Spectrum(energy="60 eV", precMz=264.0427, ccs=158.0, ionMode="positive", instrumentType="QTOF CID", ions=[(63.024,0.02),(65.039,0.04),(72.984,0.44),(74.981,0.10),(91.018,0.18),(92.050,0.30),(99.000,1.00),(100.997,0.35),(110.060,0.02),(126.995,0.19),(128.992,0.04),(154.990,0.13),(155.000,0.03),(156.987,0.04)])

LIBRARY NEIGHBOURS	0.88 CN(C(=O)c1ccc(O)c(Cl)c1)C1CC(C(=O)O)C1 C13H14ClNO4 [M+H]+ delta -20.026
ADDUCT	[M+H]+
NEUTRAL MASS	263.0349
CANDIDATE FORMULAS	C8H7F2N3O5 (+0.2 ppm), C13H10ClNO3 (+1.9 ppm), C9H11F2N3S2 (-3.1 ppm), C11H7ClFN5 (-7.5 ppm); 34 CHNOPSFCl formulas within 10 ppm
FORMULA	C13H10ClNO3
PRECURSOR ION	C13H11ClNO3+
FRAGMENTS	126.995 C6H4ClO+; 99.000 C5H4Cl+; 92.050 C6H6N+
RDBE	9
SMILES	O(Cc1ccccn1)C(=O)c1ccc(O)c(Cl)c1
